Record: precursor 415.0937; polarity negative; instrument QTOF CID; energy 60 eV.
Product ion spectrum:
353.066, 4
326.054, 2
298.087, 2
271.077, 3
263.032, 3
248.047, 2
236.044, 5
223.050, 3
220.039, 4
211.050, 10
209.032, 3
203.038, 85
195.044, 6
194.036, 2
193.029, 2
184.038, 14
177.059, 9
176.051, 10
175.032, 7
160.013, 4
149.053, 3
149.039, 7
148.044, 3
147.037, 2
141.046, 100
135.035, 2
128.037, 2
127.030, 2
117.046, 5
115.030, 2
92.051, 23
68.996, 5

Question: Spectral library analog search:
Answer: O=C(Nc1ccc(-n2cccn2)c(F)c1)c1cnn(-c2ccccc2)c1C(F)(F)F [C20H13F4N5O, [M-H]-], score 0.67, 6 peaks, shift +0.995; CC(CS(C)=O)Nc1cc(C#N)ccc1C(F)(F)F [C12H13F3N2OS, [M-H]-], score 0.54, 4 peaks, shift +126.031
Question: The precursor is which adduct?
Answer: [M-H]-
Question: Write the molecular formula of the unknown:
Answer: C19H12F4N6O
Question: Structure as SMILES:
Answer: O=C(Nc1ccc(-c2nc[nH]n2)cc1F)c1cnn(-c2ccccc2)c1C(F)(F)F
